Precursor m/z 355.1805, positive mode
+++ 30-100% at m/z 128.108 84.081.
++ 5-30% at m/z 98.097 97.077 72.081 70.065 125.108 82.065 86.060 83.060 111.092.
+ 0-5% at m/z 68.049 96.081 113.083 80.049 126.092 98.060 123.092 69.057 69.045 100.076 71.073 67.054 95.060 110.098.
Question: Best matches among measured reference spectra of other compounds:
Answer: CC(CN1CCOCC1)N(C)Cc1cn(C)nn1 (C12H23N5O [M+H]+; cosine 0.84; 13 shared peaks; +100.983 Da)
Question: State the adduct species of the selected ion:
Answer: [M+H]+
Question: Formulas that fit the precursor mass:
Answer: C14H20F2N8O (+1.2 ppm), C16H26N4O3S (+1.9 ppm), C15H29Cl2FN4 (-5.9 ppm), C17H27N2O4P (+6.7 ppm); 50 CHNOPSFCl formulas within 10 ppm
Question: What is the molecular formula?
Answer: C16H26N4O3S
Question: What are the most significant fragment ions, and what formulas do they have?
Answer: 128.108 C7H14NO+; 125.108 C7H13N2+; 98.097 C6H12N+; 97.077 C5H9N2+; 84.081 C5H10N+; 82.065 C5H8N+; 72.081 C4H10N+; 70.065 C4H8N+
Question: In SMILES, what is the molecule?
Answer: N1(S(=O)(=O)c2cccnc2)CCN(C(C)CN2CCOCC2)CC1
Question: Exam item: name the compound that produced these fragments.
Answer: 4-{2-[4-(pyridine-3-sulfonyl)piperazin-1-yl]propyl}morpholine
Question: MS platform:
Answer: Bruker timsTOF Pro 2
Question: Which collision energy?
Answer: 60 eV
Question: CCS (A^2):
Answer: 177.0
